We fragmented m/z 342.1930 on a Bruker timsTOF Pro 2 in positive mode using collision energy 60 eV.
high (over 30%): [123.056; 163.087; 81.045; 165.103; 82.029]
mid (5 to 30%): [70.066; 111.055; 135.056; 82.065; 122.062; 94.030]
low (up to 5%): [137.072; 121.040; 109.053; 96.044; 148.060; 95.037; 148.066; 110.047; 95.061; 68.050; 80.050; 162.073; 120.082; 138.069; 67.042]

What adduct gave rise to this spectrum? [M+H]+. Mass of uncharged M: 341.1852. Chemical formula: C18H23N5O2. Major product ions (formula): 165.103 C9H13N2O+, 163.087 C9H11N2O+, 135.056 C7H7N2O+, 123.056 C6H7N2O+, 111.055 C5H7N2O+, 82.029 C4H4NO+, 81.045 C4H5N2+, 70.066 C4H8N+. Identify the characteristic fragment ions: 70.066 = pyrrolinium (proline/pyrrolidine immonium). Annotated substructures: amide; pyridine; pyrrolidine; pyrazole. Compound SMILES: O=C(Cn1cccn1)N1CCC(Oc2cccnc2N2CCCC2)C1.
